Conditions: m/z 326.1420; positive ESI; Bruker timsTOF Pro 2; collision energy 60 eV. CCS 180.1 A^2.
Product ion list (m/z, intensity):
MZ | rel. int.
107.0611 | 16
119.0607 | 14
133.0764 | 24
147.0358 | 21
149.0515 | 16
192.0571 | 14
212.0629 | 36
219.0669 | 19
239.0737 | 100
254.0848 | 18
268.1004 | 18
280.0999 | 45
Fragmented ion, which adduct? [M+H]+. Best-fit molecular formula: C17H16FN5O. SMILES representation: Fc1cccc2c(Nc3ccc(N4CCOCC4)nc3)ncnc12.
